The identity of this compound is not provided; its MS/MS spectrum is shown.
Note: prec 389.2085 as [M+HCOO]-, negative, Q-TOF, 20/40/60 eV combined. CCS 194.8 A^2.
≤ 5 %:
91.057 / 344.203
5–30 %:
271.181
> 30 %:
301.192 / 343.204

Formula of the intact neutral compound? C20H28N2O3
Annotated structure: CC(=O)N1CCOCC1C(=O)NCC1(Cc2ccccc2)CCCC1
